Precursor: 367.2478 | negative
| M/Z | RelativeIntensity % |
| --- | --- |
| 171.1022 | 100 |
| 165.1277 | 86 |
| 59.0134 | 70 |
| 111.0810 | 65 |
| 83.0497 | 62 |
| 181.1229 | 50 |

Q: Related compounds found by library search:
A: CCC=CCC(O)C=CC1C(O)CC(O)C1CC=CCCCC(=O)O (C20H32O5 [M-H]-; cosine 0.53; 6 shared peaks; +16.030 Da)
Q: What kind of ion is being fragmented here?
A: [M-H]-
Q: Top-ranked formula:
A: C21H36O5
Q: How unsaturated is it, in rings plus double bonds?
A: 4
Q: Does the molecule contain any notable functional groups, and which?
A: carboxylic acid; alcohol
Q: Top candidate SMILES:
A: CCCCCC(C)(O)C=CC1C(O)CC(O)C1CC=CCCCC(=O)O
Q: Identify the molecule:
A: Carboprost
Q: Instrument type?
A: Orbitrap ID-X
Q: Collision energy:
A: 45% (normalized)
